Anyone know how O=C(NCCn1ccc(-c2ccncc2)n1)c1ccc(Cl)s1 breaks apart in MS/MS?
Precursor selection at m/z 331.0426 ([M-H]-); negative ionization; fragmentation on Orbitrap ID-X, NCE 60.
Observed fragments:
    41.9980/5
    80.9797/65
    116.0499/3
    116.9564/73
    144.0559/100
